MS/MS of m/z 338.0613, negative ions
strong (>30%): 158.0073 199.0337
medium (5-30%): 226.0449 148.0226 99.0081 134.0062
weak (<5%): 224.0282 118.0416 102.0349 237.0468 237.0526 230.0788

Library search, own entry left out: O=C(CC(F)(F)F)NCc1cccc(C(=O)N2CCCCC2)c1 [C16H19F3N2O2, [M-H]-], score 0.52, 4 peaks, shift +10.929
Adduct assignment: [M-H]-
Which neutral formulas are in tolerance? C17H13N3O3S (+2.4 ppm), C13H12F2N5O2P (-3.2 ppm), C13H13N3O8 (-5.0 ppm), C13H15ClN5O2P (+10.0 ppm); 95 CHNOPSFCl formulas within 10 ppm
Proposed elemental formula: C17H13N3O3S
Which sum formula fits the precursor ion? C17H12N3O3S-
functional_groups: lactone, amide, benzene ring, pyridine, thiazole
Predicted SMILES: O=C1CC(C(=O)Nc2ccc(-c3nc4ccccc4s3)cn2)CO1
Which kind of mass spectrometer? Bruker timsTOF Pro 2
Energy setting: 60 eV
CCS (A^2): 183.8
